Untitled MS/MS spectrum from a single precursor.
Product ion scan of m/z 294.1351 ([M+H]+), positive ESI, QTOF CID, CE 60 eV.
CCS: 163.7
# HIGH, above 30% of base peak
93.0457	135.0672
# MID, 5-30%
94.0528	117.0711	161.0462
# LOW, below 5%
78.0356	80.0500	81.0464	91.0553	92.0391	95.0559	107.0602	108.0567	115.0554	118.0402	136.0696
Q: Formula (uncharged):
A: C16H15N5O
Q: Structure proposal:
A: O=C(Nc1nnc2ccccn12)NC1Cc2ccccc2C1
